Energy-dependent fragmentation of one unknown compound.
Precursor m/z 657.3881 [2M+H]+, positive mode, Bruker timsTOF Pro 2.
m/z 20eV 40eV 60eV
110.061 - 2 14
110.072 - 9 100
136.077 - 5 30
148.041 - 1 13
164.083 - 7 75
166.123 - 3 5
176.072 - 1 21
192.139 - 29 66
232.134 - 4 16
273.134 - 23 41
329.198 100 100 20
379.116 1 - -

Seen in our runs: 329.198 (C18H25N4O2+) tops the low-energy scan, 110.072 (C5H8N3+) tops the high-energy scan.
fragments	329.198 C18H25N4O2+, 273.134 C14H17N4O2+, 232.134 C14H18NO2+, 192.139 C12H18NO+, 176.072 C10H10NO2+, 164.083 C8H10N3O+, 148.041 C8H6NO2+, 136.077 C8H10NO+
formula	C18H24N4O2
smiles	c1c(NC2CCN(c3cnn(C)c3)C2=O)cccc1OCC(C)C
